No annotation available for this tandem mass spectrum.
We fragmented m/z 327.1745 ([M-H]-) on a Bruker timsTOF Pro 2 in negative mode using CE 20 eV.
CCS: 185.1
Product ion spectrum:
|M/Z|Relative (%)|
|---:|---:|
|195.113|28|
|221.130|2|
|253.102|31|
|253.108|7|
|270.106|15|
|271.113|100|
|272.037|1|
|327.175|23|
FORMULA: C16H28N2O3S
SMILES: CC(C)(C)S(=O)CCNC(=O)C1CCCN(C(=O)C2CC2)C1
NAME: 1-cyclopropanecarbonyl-N-[2-(2-methylpropane-2-sulfinyl)ethyl]piperidine-3-carboxamide
